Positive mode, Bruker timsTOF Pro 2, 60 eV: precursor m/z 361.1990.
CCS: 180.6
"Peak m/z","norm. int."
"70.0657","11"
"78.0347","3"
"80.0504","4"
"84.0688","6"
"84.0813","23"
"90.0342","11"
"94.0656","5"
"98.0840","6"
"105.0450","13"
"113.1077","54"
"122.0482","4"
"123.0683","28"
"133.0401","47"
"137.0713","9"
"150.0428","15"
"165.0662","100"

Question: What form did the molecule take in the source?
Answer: [M+H]+
Question: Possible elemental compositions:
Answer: C17H24N6O3 (+2.0 ppm), C19H30F2O2S (-4.8 ppm), C21H28O5 (-5.4 ppm); 53 CHNOPSFCl formulas within 10 ppm
Question: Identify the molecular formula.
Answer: C17H24N6O3
Question: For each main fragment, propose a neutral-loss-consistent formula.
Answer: 165.0662 C8H9N2O2+; 133.0401 C7H5N2O+; 113.1077 C6H13N2+
Question: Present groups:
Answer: methoxy; tertiary amine; urea; pyridine; piperazine
Question: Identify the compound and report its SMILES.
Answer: COc1cc(CNC(=O)N2CCN(C(C)c3nc(C)no3)CC2)ccn1
